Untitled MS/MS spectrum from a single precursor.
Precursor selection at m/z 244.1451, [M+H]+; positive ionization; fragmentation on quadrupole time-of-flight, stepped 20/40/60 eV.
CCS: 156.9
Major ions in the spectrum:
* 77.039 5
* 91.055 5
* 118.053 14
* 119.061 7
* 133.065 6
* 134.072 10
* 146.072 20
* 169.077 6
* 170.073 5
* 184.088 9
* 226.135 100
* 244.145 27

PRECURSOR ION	C14H18N3O+
NEUTRAL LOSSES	H2O (water) to 226.135
FORMULA	C14H17N3O
GROUPS	alcohol; aniline nitrogen; benzene ring; pyrrolidine; imidazole
SMILES	OC1(C2CC2)CCN(c2nc3ccccc3[nH]2)C1
NAME	1-(1H-1,3-benzodiazol-2-yl)-3-cyclopropylpyrrolidin-3-ol
